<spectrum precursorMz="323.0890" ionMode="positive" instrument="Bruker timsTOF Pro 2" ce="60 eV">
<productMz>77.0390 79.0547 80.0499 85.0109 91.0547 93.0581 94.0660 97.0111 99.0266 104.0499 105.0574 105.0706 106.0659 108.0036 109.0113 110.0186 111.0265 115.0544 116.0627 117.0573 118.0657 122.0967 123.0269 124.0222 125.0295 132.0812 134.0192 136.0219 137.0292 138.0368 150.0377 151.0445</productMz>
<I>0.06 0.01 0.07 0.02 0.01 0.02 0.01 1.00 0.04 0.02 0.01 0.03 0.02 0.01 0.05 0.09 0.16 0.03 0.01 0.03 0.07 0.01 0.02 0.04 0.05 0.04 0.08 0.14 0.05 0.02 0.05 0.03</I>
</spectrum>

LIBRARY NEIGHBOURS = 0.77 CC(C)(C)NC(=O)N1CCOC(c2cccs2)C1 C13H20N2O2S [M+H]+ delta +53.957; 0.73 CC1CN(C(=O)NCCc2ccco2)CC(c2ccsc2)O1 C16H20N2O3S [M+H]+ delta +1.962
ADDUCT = [M+H]+
CANDIDATE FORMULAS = C8H16ClN8O2P (-1.6 ppm), C15H18N2O2S2 (+2.3 ppm), C9H18ClF3N4OS (-7.7 ppm), C12H19F5S2 (-9.7 ppm); 85 CHNOPSFCl formulas within 10 ppm
FORMULA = C15H18N2O2S2
SMILES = CC1CN(C(=O)NCc2ccsc2)CC(c2ccsc2)O1
NAME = 2-methyl-6-(thiophen-3-yl)-N-[(thiophen-3-yl)methyl]morpholine-4-carboxamide
